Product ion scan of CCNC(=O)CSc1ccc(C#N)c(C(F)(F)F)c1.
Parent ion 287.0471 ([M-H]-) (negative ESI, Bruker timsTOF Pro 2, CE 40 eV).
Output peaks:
over 30%: 170.0224. 5 to 30%: 150.0166,155.9918,175.9974,193.9877,196.0041,213.9938,215.0016,216.0105. up to 5%: 201.9952.
